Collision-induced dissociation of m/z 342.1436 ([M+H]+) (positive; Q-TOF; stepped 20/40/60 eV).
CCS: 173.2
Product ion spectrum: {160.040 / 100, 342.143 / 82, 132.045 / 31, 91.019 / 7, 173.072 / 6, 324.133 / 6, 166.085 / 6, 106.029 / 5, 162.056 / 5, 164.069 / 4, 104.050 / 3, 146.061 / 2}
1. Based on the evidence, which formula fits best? C16H18F3N3O2
2. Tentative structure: Cc1nc2c(C(=O)NCC3CCN(CC(F)(F)F)C3)cccc2o1
